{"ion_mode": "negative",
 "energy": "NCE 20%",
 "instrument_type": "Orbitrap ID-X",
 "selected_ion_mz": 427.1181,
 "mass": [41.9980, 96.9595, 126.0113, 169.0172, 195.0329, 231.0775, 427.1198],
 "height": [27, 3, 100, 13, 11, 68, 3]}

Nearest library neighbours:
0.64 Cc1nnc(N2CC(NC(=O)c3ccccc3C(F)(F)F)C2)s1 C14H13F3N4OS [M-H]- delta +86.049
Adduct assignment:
[M-H]-
Formula:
C21H21ClN4O4
For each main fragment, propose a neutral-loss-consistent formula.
231.0775 C12H11N2O3-, 126.0113 C6H5ClN-, 41.9980 CNO-
Substructure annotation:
methoxy; urea; benzene ring; aryl chloride
Structure, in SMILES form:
COc1ccc(-c2ccc(=O)n(CCNC(=O)Nc3ccccc3Cl)n2)cc1OC
